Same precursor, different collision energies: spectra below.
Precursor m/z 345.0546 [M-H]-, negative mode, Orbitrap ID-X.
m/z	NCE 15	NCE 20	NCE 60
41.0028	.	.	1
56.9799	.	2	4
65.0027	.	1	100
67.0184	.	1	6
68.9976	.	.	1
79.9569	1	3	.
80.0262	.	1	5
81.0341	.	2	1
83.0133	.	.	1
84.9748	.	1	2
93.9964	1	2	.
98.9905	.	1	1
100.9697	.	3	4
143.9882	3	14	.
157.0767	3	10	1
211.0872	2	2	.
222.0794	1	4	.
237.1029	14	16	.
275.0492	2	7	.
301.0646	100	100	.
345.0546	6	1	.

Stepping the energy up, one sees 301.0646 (C15H13N2O3S-) lose its lead to 65.0027 (C4HO-).
formula: C16H14N2O5S
smiles: Cc1oc(C(=O)O)cc1S(=O)(=O)N(C)c1cccc2cccnc12
